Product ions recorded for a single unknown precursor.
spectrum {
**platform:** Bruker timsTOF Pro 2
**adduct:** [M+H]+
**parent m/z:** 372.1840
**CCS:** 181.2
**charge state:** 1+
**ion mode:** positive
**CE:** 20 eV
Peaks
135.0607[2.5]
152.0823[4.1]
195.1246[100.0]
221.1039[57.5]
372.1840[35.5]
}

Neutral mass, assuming [M+H]+: 372.1840 - 1.0073 = 371.1767 Da.
Of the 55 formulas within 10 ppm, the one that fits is C19H22FN5O2 (+2.6 ppm, RDBE 11).
Interpreting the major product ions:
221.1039 C10H13N4O2+, loss of C9H10FN
195.1246 C9H15N4O+, loss of C10H8FNO
152.0823 C7H10N3O+, loss of C12H13FN2O
Cleavage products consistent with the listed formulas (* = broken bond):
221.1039 *C(=O)N1CCN(c2nccc(OC)n2)CC1
195.1246 *N1CCN(c2nccc(OC)n2)CC1
So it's COc1ccnc(N2CCN(C(=O)NC3CC3c3ccc(F)cc3)CC2)n1, which fits C19H22FN5O2.
